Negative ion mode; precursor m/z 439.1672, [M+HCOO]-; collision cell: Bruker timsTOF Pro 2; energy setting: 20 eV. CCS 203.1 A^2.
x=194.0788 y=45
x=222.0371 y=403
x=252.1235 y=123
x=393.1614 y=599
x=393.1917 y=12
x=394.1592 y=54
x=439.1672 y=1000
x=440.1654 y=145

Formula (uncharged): C20H24F2N2O4. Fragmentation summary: 393.1614 C20H23F2N2O4-; 252.1235 C13H18NO4-; 222.0371 C11H6F2NO2-. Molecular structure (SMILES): CCC1CN(C(=O)C2CC(=O)N(c3cc(F)cc(F)c3)C2)CC2(CCOC2)O1.
